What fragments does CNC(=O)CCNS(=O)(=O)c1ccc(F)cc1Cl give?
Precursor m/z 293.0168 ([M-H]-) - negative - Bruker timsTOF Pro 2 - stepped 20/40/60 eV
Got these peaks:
Peak,m/e,I
1,72.0453,5
2,77.9655,20
3,108.0258,3
4,144.0020,4
5,171.9875,8
6,192.9529,6
7,200.0181,5
8,207.9648,71
9,251.0060,2
10,257.0405,45
11,293.0173,100
Ion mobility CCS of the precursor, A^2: 158.6
